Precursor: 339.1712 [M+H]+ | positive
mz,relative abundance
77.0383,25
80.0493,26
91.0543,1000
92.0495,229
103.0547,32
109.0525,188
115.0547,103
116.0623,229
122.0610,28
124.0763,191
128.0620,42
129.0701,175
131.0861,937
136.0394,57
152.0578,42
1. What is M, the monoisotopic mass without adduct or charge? 338.1630
2. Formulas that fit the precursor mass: C20H22N2O3 (+2.6 ppm), C13H27FN4OS2 (+8.6 ppm), C10H23ClF4N6 (+9.0 ppm); 45 CHNOPSFCl formulas within 10 ppm
3. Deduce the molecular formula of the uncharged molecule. C20H22N2O3
4. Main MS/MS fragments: 131.0861 C10H11+, 92.0495 C6H6N+, 91.0543 C7H7+
5. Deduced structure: C(=O)(CC1CCCc2ccccc21)Nc1cc(C(N)=O)ccc1OC
6. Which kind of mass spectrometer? Bruker timsTOF Pro 2
7. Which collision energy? 60 eV
8. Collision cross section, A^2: 179.4
